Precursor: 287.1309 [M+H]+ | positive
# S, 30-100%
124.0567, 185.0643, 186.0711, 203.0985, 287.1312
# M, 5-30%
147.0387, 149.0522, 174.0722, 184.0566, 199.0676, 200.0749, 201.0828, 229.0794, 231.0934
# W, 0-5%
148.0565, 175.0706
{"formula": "C15H15FN4O", "smiles": "Cc1noc(C2CCN(c3cccc(F)c3C#N)CC2)n1", "instrument": "Bruker timsTOF Pro 2", "collision_energy": "20/40/60 eV combined", "ccs": "160.3"}
